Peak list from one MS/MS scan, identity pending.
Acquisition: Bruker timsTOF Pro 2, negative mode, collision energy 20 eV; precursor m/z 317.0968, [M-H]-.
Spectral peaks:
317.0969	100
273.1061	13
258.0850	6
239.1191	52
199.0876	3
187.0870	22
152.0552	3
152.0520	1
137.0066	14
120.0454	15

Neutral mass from [M-H]-: 317.0968 + 1.0073 = 318.1041 Da.
Accurate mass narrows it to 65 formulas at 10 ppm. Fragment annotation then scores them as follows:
C16H18N2O3S +0.8 ppm, 100%
C10H19N6O2PS +4.1 ppm, 100%
C9H15FN8O2S +5.7 ppm, 100%
Tie-break: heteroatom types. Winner C16H18N2O3S (+0.8 ppm, RDBE 9); runner-up C10H19N6O2PS needs more element kinds.
Explaining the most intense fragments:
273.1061 C15H17N2OS-, loss of carbon dioxide (CO2)
258.0850 C14H14N2OS-, loss of C2H3O2
120.0454 C7H6NO-, loss of C9H11NO2S
Fragmentation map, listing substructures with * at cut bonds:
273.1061 *c1ccc(C(=O)NC(C)c2csc(C(C)C)n2)cc1
120.0454 *NC(=O)c1ccc(*)cc1
Output: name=4-({1-[2-(propan-2-yl)-1,3-thiazol-4-yl]ethyl}carbamoyl)benzoic acid; formula=C16H18N2O3S; smiles=CC(C)c1nc(C(C)NC(=O)c2ccc(C(=O)O)cc2)cs1
